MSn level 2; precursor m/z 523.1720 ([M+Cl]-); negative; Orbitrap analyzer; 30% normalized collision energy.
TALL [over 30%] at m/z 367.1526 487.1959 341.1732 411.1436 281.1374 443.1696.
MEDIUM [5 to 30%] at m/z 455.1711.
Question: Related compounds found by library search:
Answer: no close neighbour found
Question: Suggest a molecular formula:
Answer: C26H32O9
Question: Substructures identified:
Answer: ester, lactone, ketone, alcohol, methoxy
Question: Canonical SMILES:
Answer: C=C1CC2C3(C)C(=C(O)C(=O)C2(C)C2(C(=O)OC)C(=O)C(C)OC(=O)C12C)C(C)(C)C(=O)CC3O
